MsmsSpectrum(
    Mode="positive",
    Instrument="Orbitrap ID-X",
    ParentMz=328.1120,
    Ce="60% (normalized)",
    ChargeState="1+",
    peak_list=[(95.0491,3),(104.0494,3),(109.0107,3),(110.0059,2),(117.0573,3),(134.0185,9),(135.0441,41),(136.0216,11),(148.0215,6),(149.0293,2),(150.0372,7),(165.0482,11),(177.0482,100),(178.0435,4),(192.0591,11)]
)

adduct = [M+H]+
formula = C17H17N3O2S
fragments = 192.0591 C9H10N3S+; 177.0482 C9H9N2S+; 165.0482 C8H9N2S+; 148.0215 C8H6NS+; 135.0441 C8H7O2+
diagnostic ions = 135.0441 = methylenedioxybenzyl or methoxybenzoyl
smiles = COc1ccccc1C(=O)NCc1cc(-c2cccs2)nn1C
